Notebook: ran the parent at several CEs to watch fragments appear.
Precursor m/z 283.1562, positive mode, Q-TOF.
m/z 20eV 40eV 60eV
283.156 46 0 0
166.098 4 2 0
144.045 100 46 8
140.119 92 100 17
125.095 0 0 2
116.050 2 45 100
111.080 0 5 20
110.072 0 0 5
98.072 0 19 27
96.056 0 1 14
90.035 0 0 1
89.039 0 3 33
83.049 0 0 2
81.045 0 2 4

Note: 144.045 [C9H6NO+] is the top peak at low CE, replaced by 116.050 [C8H6N+] once the energy is high.
ADDUCT	[M+H]+
FORMULA	C16H18N4O
NAME	N-(1-methyl-3-propyl-1H-pyrazol-5-yl)-1H-indole-7-carboxamide
SMILES	CCCc1cc(NC(=O)c2cccc3cc[nH]c23)n(C)n1
